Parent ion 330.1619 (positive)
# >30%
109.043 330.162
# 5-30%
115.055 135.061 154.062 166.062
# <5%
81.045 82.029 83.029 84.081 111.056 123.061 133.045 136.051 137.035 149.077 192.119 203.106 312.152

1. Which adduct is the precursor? [M+H]+
2. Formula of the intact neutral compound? C18H20FN3O2
3. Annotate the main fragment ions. 166.062 C7H8N3O2+, 154.062 C6H8N3O2+, 135.061 C9H8F+
4. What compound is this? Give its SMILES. C1CCCN(C(=O)c2ccnc(OC)n2)C1Cc1ccccc1F
5. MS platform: Bruker timsTOF Pro 2
6. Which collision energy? 20/40/60 eV combined
7. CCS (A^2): 168.5
